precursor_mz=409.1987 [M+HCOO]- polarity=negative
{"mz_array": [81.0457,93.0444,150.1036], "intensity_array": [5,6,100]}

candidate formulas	C20H24N6O (-1.8 ppm), C12H26ClFN10 (-2.6 ppm), C12H28F4N6S (-7.5 ppm); 46 CHNOPSFCl formulas within 10 ppm
formula	C20H24N6O
smiles	CC(NC(=O)N1CCC(c2ccn[nH]2)CC1)c1ccc(-n2cccn2)cc1
name	N-{1-[4-(1H-pyrazol-1-yl)phenyl]ethyl}-4-(1H-pyrazol-5-yl)piperidine-1-carboxamide
instrument	Bruker timsTOF Pro 2
collision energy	60 eV
ccs	211.6
